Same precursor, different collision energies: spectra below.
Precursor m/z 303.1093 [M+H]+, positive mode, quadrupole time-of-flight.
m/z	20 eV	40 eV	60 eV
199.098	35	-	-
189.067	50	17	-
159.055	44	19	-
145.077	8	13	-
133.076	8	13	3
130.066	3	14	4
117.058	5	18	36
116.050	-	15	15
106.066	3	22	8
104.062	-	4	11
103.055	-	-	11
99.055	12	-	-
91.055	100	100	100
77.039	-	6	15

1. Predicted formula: C14H14N4O4
2. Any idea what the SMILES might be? COCc1nn(Cc2nc(Cc3ccccc3)no2)c(=O)o1
